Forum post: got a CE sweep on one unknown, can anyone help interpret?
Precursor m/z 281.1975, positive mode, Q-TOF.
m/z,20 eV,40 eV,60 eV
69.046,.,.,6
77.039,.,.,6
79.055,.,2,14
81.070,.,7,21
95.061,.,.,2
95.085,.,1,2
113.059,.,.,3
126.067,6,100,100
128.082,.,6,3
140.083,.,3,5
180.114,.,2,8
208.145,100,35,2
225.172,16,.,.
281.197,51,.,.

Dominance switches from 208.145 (C11H18N3O+) to 126.067 (C5H8N3O+) across the collision energy range.
- Ion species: [M+H]+
- Note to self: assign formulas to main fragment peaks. 225.172 C11H21N4O+; 208.145 C11H18N3O+; 126.067 C5H8N3O+; 81.070 C6H9+; 79.055 C6H7+
- Give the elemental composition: C14H24N4O2
- Putative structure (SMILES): CCC(=O)NC1CCCCC1Cc1nn(C)c(=O)n1C
- Any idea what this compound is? N-[(1R,2R)-2-[(1,4-dimethyl-5-oxo-4,5-dihydro-1H-1,2,4-triazol-3-yl)methyl]cyclohexyl]propanamide
